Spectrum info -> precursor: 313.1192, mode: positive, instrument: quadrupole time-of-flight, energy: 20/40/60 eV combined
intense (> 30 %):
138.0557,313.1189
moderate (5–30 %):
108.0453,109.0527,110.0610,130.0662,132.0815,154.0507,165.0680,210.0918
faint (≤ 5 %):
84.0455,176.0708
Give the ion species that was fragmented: [M+H]+
Empirical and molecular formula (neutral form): C17H16N2O4
Structure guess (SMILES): Cn1cc(C(=O)N2Cc3ccccc3CC2C(=O)O)ccc1=O
